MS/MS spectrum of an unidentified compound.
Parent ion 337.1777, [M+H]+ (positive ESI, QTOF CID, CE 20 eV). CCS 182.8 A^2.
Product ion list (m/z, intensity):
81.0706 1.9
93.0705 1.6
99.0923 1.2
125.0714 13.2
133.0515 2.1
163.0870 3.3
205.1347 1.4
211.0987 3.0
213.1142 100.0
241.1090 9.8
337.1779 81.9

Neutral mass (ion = [M+H]+): 337.1777 - 1.0073 = 336.1704 Da.
Formula: C18H20N6O, +1.7 ppm, RDBE 12 (one of 41 candidates at 10 ppm).
The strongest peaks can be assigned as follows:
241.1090 C13H13N4O+, loss of C5H8N2
213.1142 C12H13N4+, loss of C6H8N2O
163.0870 C9H11N2O+, loss of C9H10N4
125.0714 C6H9N2O+, loss of C12H12N4
Fragments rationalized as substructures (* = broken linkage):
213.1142 *C12CCCC1CN(c1cnc(C#N)cn1)C2
125.0714 *c1nc(CC2CC2)no1
The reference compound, N#Cc1cnc(N2CC3CCCC3(c3nc(CC4CC4)no3)C2)cn1, has the formula C18H20N6O.
